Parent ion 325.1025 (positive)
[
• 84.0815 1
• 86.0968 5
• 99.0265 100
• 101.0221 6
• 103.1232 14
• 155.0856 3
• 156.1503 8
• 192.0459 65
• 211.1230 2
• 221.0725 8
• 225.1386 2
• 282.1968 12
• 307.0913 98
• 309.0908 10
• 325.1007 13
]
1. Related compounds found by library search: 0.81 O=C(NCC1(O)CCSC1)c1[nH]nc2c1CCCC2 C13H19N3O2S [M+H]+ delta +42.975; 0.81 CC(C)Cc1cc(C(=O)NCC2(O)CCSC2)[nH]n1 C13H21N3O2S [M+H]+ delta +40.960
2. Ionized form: [M+H]+
3. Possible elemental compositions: C15H14F6O (+1.0 ppm), C15H17FN2O3S (+2.6 ppm), C11H16F3N4O2P (-3.3 ppm); 77 CHNOPSFCl formulas within 10 ppm
4. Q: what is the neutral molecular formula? C15H17FN2O3S
5. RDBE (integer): 8
6. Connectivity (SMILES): C1CC(=O)Nc2cc(F)c(C(=O)NCC3(O)CCSC3)cc21
7. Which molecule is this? 7-fluoro-N-[(3-hydroxythiolan-3-yl)methyl]-2-oxo-1,2,3,4-tetrahydroquinoline-6-carboxamide
8. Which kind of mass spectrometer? Bruker timsTOF Pro 2
9. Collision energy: 20 eV
10. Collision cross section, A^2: 175.8
